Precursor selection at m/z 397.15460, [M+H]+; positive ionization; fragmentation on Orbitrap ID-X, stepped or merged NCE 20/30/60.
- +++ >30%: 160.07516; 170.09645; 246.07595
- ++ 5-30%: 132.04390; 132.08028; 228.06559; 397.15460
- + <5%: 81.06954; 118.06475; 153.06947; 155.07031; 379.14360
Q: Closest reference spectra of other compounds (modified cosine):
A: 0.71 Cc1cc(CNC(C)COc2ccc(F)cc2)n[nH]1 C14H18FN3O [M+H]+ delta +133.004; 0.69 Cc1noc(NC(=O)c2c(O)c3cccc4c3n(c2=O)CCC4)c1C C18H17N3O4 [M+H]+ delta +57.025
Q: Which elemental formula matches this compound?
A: C25H20N2O3
Q: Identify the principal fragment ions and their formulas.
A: 228.06559 C13H10NO3+; 170.09645 C12H12N+; 160.07516 C10H10NO+
Q: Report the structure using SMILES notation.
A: O=C(Nc1ccccc1-c1ccccc1)c1c(O)c2cccc3c2n(c1=O)CCC3
